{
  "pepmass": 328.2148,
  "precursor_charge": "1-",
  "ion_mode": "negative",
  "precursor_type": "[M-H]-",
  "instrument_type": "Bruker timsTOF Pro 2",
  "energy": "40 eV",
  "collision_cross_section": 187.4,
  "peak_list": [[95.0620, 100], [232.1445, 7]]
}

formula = C18H27N5O
smiles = CCCc1cc(C(=O)N2CCCCC2Cn2nc(C)cc2C)[nH]n1
